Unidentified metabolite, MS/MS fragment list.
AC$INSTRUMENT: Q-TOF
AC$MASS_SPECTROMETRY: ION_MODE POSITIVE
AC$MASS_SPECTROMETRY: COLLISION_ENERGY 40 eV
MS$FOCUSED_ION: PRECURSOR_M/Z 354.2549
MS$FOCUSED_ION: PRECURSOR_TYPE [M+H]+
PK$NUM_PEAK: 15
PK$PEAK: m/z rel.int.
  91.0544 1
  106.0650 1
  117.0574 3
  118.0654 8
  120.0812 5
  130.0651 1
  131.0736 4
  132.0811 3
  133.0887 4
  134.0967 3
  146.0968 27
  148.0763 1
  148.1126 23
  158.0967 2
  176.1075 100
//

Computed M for [M+H]+: 354.2549 - 1.0073 = 353.2476
The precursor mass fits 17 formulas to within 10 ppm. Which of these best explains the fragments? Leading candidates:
C19H32FN3O2 -0.7 ppm, 98%
C20H36NO2P -2.1 ppm, 98%
C22H31N3O +2.6 ppm, 99%
Candidate C22H31N3O preferred (+2.6 ppm, RDBE 9); candidates such as C19H32FN3O2 achieve the same coverage only with more heteroatom kinds.
Working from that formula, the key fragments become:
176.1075 C11H14NO+, loss of C11H18N2
148.1126 C10H14N+, loss of C12H18N2O
146.0968 C10H12N+, loss of C12H20N2O
120.0812 C8H10N+, loss of C14H22N2O
118.0654 C8H8N+, loss of C14H24N2O
ID: CC(C)C(CNCc1ccccc1N1CCOCC1)Nc1ccccc1  FORMULA: C22H31N3O
Caveat: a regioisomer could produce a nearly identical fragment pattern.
